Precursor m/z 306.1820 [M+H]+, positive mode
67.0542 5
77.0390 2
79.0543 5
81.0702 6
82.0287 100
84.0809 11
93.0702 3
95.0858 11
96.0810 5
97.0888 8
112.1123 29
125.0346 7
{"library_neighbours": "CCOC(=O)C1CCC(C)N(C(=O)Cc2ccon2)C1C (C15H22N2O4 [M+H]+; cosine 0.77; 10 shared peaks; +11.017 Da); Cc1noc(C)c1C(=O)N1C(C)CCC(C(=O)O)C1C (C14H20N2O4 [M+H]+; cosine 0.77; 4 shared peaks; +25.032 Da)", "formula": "C16H23N3O3", "fragments": "112.1123 C7H14N+, 84.0809 C5H10N+, 82.0287 C4H4NO+", "groups": "amide, piperidine, pyrimidine", "smiles": "C=CCC1N(C(=O)Cn2ccc(=O)[nH]c2=O)CCCC1(C)C", "instrument": "Bruker timsTOF Pro 2", "collision_energy": "60 eV", "ccs": "170.2"}
